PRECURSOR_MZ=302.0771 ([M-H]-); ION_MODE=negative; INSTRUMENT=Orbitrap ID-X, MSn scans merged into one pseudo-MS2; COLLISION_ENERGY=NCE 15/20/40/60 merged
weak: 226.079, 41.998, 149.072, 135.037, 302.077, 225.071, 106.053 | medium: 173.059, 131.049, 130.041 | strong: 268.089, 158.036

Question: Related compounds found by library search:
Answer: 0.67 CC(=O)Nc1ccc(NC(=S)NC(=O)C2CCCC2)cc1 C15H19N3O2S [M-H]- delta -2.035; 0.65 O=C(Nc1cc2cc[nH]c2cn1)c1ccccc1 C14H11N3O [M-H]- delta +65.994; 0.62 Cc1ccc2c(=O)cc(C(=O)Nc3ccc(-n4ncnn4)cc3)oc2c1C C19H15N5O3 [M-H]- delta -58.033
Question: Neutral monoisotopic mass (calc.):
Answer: 303.0842
Question: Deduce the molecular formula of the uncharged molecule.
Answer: C15H14FN3OS
Question: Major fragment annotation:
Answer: 149.072 C8H9N2O-; 41.998 CNO-
Question: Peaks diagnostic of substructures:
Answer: 41.998 = cyanate
Question: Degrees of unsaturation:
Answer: 10
Question: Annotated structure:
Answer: CC(=O)Nc1ccc(NC(=S)Nc2ccc(F)cc2)cc1
Question: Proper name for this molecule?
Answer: N-[4-({[(4-fluorophenyl)amino]carbonothioyl}amino)phenyl]acetamide
